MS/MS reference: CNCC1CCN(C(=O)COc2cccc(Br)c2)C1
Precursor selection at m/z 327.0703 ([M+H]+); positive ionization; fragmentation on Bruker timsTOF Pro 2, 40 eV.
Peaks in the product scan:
DOMINANT (>30%): 84.0811, 112.0761, 154.9486, 156.9650, 184.9600
INTERMEDIATE (5-30%): 82.0657, 96.0812, 113.0843
CCS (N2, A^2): 157.3
